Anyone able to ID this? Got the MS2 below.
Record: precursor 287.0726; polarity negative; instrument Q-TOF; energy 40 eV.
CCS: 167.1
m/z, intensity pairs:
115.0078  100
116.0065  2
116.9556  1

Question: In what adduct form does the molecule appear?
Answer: [M-H]-
Question: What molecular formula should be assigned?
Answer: C12H12N6OS
Question: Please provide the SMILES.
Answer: Cn1nnnc1SCCC(=O)Nc1ccccc1C#N
